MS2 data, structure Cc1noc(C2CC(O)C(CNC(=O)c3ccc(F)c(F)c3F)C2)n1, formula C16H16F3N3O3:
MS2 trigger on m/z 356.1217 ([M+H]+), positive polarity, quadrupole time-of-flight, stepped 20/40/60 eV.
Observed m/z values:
MAJOR, 30-100%: [159.007 163.087 [C9H11N2O+] 338.111 [C16H15F3N3O2+]]
MODERATE, 5-30%: [77.040 79.055 107.050 131.011 [C6H2F3+] 176.032 [C7H5F3NO+]]
MINOR, 0-5%: [81.015 151.087 [C8H11N2O+] 188.033 [C8H5F3NO+] 356.122 [C16H17F3N3O3+]]
